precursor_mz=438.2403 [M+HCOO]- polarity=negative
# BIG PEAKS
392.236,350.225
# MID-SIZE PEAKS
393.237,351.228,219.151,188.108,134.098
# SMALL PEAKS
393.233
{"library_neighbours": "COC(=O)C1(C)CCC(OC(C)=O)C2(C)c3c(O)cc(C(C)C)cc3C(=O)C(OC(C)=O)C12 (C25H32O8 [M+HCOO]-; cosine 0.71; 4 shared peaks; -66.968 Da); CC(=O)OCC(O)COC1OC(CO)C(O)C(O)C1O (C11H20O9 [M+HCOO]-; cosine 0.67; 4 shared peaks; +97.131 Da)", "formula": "C24H31N3O2", "neutral_losses": "CH2O2 (formic acid from the adduct) to 392.236", "smiles": "CCN(CCNC(=O)CCC1CN(C(C)=O)c2ccccc21)c1cccc(C)c1", "instrument": "Bruker timsTOF Pro 2", "collision_energy": "stepped 20/40/60 eV", "ccs": "208.9"}
